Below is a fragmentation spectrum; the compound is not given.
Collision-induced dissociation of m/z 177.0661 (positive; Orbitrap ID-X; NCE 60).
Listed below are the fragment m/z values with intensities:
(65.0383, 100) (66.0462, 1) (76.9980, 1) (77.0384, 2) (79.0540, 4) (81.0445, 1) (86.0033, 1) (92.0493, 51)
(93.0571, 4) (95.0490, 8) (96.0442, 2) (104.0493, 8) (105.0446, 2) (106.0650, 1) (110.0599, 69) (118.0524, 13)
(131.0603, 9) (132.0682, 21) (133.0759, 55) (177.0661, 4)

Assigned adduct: [M+H]+. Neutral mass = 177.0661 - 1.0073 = 176.0588 Da.
Only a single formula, C9H8N2O2, lies within 5 ppm of the measured mass (+1.4 ppm, RDBE 7).
Assign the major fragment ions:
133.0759 C8H9N2+, loss of carbon dioxide (CO2)
132.0682 C8H8N2+, loss of CHO2
131.0603 C8H7N2+, loss of formic acid (or H2O + CO) (CH2O2)
118.0524 C7H6N2+, loss of C2H3O2
Match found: C9H8N2O2 / Cc1ccc2ncc(C(=O)O)n2c1
